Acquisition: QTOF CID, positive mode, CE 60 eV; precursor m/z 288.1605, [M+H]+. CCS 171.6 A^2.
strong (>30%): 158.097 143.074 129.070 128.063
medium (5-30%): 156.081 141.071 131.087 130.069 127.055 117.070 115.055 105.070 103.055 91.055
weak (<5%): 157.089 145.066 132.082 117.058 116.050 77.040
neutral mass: 287.1521
diagnostic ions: 91.055 = benzyl/tropylium
formula: C17H21NO3
rdbe: 8
smiles: O=C(COCC1CC1)N1CCC2(C1)OCc1ccccc12
name: 2-(cyclopropylmethoxy)-1-{3H-spiro[2-benzofuran-1,3'-pyrrolidin]-1'-yl}ethan-1-one
